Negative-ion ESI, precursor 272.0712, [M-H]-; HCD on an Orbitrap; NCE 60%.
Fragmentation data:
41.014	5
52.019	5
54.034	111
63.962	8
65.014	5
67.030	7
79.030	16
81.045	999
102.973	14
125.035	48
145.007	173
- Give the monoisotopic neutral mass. 273.0783
- Ion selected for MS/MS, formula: C10H14N3O4S-
- Annotate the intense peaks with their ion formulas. 145.007 C4H5N2O2S-, 81.045 C4H5N2-, 54.034 C3H4N-
- The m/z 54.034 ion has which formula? C3H4N-
- Fragment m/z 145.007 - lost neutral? C6H9NO2
- Top-ranked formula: C10H15N3O4S
- IHD? 5
- Which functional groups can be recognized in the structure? carboxylic acid, sulfonamide, pyrazole
- Structure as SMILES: c1nn(C)cc1S(=O)(=O)N(CC(=O)O)CC1CC1
